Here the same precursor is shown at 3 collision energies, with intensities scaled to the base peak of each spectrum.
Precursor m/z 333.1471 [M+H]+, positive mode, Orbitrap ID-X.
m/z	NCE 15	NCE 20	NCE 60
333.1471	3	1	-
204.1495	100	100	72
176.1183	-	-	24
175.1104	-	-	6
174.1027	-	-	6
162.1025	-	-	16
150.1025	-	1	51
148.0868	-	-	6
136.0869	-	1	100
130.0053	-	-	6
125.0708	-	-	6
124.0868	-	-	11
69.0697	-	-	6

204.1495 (C12H18N3+) is most intense at low collision energy but is overtaken by 136.0869 (C7H10N3+) at high collision energy.
Write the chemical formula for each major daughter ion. 204.1495 C12H18N3+, 176.1183 C10H14N3+, 162.1025 C9H12N3+, 150.1025 C8H12N3+, 136.0869 C7H10N3+, 124.0868 C6H10N3+. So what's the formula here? C17H21ClN4O. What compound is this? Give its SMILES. CCc1cnc(N2CCC(COc3ccncc3Cl)CC2)nc1. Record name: 2-(4-{[(3-chloropyridin-4-yl)oxy]methyl}piperidin-1-yl)-5-ethylpyrimidine.
